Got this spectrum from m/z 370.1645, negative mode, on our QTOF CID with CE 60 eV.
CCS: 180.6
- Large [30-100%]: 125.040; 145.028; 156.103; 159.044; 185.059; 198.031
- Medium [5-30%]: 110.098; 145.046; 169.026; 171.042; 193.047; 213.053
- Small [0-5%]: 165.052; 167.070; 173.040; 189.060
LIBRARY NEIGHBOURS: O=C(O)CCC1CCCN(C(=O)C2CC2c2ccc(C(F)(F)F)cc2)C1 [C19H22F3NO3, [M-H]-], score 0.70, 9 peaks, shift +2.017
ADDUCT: [M-H]-
FORMULA: C19H24F3NO3
FRAGMENTS: 213.053 C11H8F3O-; 198.031 C10H5F3O-; 193.047 C11H7F2O-; 185.059 C10H8F3-; 156.103 C8H14NO2-; 145.046 C10H6F-; 145.028 C7H4F3-; 125.040 C10H5-
NAME: 3-(1-{2-methyl-3-[3-(trifluoromethyl)phenyl]propanoyl}piperidin-3-yl)propanoic acid
SMILES: C(CC1CCCN(C(=O)C(C)Cc2cccc(C(F)(F)F)c2)C1)C(=O)O
